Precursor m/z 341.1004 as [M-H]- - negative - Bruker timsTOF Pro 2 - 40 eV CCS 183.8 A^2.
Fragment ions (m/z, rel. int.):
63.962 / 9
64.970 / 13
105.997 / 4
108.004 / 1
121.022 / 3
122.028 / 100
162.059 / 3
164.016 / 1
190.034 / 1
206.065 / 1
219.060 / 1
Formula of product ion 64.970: HO2S-
Identify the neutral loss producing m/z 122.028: C12H13NOS
Identify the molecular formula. C15H22N2O3S2
What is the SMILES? c1cc(C(=O)N2CCC(S(=O)(=O)NC(C)C)C2)ccc1SC
